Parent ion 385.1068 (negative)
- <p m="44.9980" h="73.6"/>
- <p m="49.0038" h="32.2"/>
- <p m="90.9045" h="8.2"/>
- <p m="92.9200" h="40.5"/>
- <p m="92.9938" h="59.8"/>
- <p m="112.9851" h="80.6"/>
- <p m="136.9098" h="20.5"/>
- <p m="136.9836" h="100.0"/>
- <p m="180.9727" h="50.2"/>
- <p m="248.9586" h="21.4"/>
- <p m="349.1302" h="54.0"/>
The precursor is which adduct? [M+Cl]-. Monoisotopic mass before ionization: 350.1379. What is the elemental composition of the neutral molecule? C19H18N4O3. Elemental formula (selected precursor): C19H18ClN4O3-. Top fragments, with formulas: 349.1302 C19H17N4O3-. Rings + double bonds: 13. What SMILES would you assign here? Cc1noc(C)c1CC(=O)Nc1cccc(C(=O)Nc2ccccn2)c1. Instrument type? Orbitrap ID-X, MSn scans merged into one pseudo-MS2. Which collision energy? NCE 15/20/40/60 merged.
